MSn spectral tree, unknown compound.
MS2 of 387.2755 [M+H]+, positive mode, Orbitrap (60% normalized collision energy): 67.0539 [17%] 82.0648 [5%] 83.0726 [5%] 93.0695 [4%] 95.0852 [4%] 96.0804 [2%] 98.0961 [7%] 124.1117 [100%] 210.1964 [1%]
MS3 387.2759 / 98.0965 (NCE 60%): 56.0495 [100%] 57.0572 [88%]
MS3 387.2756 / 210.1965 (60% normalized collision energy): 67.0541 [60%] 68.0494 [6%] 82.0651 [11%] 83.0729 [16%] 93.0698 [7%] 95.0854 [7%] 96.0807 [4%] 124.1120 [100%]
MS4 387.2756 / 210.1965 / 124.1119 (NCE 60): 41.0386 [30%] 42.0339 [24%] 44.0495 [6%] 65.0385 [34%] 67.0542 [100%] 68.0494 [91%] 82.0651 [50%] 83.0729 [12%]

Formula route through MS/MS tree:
C22H35N4O2+, minus C16H23N3O2 gives C6H12N+
C22H35N4O2+, minus C10H11NO2 gives C12H24N3+, minus C4H10N2 gives C8H14N+
Formula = C22H34N4O2
Smiles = COc1cccc(CCNC(=O)N2CCN(C3CC4CCC(C3)N4C)CC2)c1
Name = N-[2-(3-methoxyphenyl)ethyl]-4-{8-methyl-8-azabicyclo[3.2.1]octan-3-yl}piperazine-1-carboxamide
